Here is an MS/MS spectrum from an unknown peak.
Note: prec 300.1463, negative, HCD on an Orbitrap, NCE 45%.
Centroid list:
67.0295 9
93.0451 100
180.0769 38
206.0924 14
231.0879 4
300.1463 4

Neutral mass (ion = [M-H]-): 300.1463 + 1.0073 = 301.1536 Da.
Accurate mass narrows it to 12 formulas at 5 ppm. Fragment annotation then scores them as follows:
C15H19N5O2 -1.0 ppm, 100%
C10H20ClN9 +1.8 ppm, 100%
C10H19F4N5O +3.3 ppm, 37%
C12H20FN5O3 -4.8 ppm, 98%
Explained-intensity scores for C15H19N5O2 and C10H20ClN9 are indistinguishable; the molecular formula is C15H19N5O2 (-1.0 ppm, RDBE 9).
How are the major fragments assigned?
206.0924 C10H12N3O2-, loss of C5H6N2
180.0769 C8H10N3O2-, loss of C7H8N2
93.0451 C5H5N2-, loss of C10H13N3O2
67.0295 C3H3N2-, loss of C12H15N3O2
Fragments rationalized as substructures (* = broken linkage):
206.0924 *CCN(CC*)c1nc(=O)cc(COC)[nH]1
93.0451 *N(*)c1ccccn1
Hence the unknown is COCc1cc(=O)nc(N2CCN(c3ccccn3)CC2)[nH]1, corresponding to C15H19N5O2.
